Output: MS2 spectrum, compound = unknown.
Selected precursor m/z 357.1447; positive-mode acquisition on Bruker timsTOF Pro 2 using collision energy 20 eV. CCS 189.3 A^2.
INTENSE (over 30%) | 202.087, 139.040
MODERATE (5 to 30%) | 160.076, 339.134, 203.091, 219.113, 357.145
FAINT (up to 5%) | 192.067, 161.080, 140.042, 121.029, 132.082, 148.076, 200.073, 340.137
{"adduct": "[M+H]+", "formula": "C19H20N2O5", "smiles": "C1(=O)CCc2ccccc2N1CCC(=O)NCc1cc(C(=O)O)c(C)o1"}
